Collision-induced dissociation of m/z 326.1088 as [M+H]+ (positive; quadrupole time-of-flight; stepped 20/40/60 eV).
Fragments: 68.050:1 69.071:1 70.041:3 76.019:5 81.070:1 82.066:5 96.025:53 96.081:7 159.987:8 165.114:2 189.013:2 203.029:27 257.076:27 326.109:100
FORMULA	C13H16FN5O2S
SMILES	O=S(=O)(c1cncc(F)c1)N1CCCC(Cn2cncn2)C1
NAME	3-fluoro-5-({3-[(1H-1,2,4-triazol-1-yl)methyl]piperidin-1-yl}sulfonyl)pyridine
